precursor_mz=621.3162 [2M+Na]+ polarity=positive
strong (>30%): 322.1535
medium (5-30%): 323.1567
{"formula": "C17H21N3O2", "precursor_ion": "C34H42N6NaO4+", "fragments": "322.1535 C17H21N3NaO2+", "instrument": "Bruker timsTOF Pro 2", "collision_energy": "stepped 20/40/60 eV", "ccs": "242.5"}
